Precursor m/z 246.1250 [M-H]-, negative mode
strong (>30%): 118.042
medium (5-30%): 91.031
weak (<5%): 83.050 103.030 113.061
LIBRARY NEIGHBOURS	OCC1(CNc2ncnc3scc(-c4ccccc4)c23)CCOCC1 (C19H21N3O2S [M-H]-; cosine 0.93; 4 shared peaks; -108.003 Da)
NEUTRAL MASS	247.1321
FORMULA	C13H17N3O2
FRAGMENTS	118.042 C6H4N3-, 113.061 C6H9O2-, 91.031 C5H3N2-
GROUPS	alcohol, nitrile, pyridine
SMILES	N#Cc1ccc(NCC(CO)C2CCOC2)cn1
INSTRUMENT	Bruker timsTOF Pro 2
COLLISION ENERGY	40 eV
CCS	158.7
